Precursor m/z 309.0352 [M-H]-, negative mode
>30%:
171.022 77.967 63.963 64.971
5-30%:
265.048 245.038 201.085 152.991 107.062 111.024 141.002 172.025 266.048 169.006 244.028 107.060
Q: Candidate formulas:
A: C13H11FN2O4S (+0.4 ppm), C8H15ClN6OS2 (-4.0 ppm), C9H10F3N4O3P (-5.8 ppm); 84 CHNOPSFCl formulas within 10 ppm
Q: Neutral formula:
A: C13H11FN2O4S
Q: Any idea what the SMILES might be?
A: O=C(O)c1ccc(F)c(S(=O)(=O)NCc2ccccn2)c1
Q: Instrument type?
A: Bruker timsTOF Pro 2
Q: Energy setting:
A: 40 eV
Q: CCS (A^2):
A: 159.7
